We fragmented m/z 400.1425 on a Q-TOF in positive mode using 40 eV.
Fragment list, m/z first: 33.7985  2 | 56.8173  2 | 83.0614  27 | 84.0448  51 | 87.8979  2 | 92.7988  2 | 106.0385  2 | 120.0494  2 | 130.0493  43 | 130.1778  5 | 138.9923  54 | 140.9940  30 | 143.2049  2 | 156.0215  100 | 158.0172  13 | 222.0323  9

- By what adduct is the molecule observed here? [M+H]+
- Molecule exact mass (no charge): 399.1350
- Which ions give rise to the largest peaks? 222.0323 C11H9ClNO2+; 156.0215 C7H7ClNO+; 84.0448 C4H6NO+; 83.0614 C4H7N2+
- What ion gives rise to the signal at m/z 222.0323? C11H9ClNO2+
- Neutral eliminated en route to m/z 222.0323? C10H14N2O
- Based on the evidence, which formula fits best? C21H22ClN3O3
- Total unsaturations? 12
- What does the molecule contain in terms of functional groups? amide; benzene ring; aryl chloride
- Canonical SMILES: NC(=O)CCC(NC(=O)c1ccc(Cl)cc1)C(=O)Nc1ccc2c(c1)CCC2
- Name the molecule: 2-[(4-chlorophenyl)formamido]-N-(2,3-dihydro-1H-inden-5-yl)pentanediamide
